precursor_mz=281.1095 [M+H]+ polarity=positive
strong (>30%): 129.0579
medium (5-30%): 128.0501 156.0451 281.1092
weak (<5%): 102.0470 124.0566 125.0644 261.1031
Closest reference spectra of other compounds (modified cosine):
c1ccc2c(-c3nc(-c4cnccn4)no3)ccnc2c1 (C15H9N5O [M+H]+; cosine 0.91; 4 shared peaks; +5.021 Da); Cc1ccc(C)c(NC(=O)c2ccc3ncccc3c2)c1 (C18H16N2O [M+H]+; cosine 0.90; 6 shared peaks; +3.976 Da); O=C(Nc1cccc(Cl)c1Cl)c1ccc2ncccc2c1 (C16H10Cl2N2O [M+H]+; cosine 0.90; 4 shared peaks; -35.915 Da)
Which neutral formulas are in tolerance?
C17H13FN2O (+3.7 ppm), C13H19ClF2O2 (-6.9 ppm), C14H17FN2OS (-8.3 ppm); 30 CHNOPSFCl formulas within 10 ppm
Based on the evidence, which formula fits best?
C17H13FN2O
Which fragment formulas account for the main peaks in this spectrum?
156.0451 C10H6NO+
Functional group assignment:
amide; benzene ring; pyridine; aryl fluoride
Predicted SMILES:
Cc1ccc(F)c(NC(=O)c2ccc3ncccc3c2)c1
Which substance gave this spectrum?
N-(2-fluoro-5-methylphenyl)quinoline-6-carboxamide
Which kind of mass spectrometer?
Bruker timsTOF Pro 2
Which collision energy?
40 eV
CCS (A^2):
171.5
